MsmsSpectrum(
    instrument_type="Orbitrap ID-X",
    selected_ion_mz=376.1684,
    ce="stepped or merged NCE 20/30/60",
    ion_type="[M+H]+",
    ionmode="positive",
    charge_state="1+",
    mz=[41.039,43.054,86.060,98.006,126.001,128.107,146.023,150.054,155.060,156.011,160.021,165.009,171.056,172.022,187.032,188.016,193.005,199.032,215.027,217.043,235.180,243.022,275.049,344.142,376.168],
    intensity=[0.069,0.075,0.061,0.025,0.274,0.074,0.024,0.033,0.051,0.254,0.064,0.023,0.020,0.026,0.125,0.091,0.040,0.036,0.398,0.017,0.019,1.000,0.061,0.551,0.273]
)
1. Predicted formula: C19H25N3O3S
2. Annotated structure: CCCN(CCC)C(=O)c1ccc(NC(=O)c2scnc2COC)cc1
